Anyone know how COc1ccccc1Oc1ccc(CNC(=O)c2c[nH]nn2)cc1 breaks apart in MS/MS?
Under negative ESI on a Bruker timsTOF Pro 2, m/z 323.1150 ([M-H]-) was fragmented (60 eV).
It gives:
65.998	6
68.025	25
90.035	6
108.022	100
109.030	28
118.029	39
120.044	68
123.045	24
144.045	16
159.057	27
211.059	7
212.072	10
Ion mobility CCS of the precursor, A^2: 194.5
